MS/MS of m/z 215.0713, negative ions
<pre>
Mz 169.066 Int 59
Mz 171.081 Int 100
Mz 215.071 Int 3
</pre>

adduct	[M-H]-
formula	C13H12O3
fragments	171.081 C12H11O-, 169.066 C12H9O-
smiles	CC(O)(C(=O)O)c1cccc2ccccc12
instrument	Orbitrap ID-X
collision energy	NCE 20
